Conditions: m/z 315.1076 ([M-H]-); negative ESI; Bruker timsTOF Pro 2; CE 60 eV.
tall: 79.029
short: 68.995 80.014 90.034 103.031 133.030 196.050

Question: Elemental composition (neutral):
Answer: C13H15F3N4O2
Question: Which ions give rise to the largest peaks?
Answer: 79.029 C4H3N2-, 68.995 CF3-
Question: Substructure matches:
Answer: amide, piperidine, pyrimidine, trifluoromethyl
Question: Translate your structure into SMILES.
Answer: CC(=O)N1CC(NC(=O)c2cncnc2)CCC1C(F)(F)F
